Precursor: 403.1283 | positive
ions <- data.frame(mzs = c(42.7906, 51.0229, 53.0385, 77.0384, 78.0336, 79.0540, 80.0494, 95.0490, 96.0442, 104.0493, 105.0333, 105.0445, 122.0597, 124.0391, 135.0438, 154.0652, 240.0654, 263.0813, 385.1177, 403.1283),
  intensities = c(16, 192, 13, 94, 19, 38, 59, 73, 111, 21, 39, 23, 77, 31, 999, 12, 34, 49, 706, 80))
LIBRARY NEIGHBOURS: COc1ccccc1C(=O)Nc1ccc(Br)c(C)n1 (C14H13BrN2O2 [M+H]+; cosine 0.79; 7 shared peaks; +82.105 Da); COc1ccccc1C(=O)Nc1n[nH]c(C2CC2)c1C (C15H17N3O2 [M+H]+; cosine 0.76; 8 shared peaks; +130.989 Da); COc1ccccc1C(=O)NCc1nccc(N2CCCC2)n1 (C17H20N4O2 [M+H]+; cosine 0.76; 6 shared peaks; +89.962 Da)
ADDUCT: [M+H]+
NEUTRAL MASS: 402.1216
FORMULA: C23H18N2O5
DIAGNOSTIC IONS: 135.0438 = methylenedioxybenzyl or methoxybenzoyl; 77.0384 = phenyl
GROUPS: lactam, ketone, alcohol, benzene ring, pyridine
SMILES: O=C(CC1(O)C(=O)N(Cc2ccc3c(c2)OCO3)c2ccccc21)c1ccccn1
INSTRUMENT: Orbitrap ID-X, MSn scans merged into one pseudo-MS2
COLLISION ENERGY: NCE 15/20/40/60 merged
